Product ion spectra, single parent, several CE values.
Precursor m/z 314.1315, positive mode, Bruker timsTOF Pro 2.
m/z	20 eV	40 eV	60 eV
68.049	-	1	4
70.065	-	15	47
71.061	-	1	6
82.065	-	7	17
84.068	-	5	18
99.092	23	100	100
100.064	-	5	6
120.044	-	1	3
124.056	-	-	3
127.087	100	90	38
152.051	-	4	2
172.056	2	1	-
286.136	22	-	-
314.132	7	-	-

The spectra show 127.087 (C6H11N2O+) as the strongest signal at low energy, with 99.092 (C5H11N2+) taking its place at high energy.
1. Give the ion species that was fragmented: [M+H]+
2. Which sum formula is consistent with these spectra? C14H17F2N3O3
3. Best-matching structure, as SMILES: CC(C(=O)Nc1ccc(OC(F)F)cc1)N1CCNC(=O)C1
